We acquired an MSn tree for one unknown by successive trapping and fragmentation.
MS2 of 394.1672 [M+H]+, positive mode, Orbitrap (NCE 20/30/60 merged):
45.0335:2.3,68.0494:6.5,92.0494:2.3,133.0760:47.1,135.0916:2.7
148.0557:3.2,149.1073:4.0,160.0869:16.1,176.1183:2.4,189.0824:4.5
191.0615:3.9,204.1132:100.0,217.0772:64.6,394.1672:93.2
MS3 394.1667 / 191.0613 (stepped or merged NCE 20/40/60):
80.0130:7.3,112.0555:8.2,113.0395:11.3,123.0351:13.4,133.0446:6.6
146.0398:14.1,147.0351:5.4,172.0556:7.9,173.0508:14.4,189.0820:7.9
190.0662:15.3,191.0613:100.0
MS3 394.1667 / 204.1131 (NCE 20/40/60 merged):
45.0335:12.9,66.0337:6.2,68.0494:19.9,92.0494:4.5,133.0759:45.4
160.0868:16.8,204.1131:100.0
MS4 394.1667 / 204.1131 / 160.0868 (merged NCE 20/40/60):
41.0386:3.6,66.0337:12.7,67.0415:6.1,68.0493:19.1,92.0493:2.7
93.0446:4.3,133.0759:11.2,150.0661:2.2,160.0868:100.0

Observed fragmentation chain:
C21H21FN5O2+, minus C11H13N3O gives C10H8FN2O+
C21H21FN5O2+, minus C10H7FN2O gives C11H14N3O+, minus C2H4O gives C9H10N3+
Q: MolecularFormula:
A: C21H20FN5O2
Q: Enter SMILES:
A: Cc1cc(C(=O)NCCn2nc(-c3ccc(F)cc3)ccc2=O)nc(C2CC2)n1
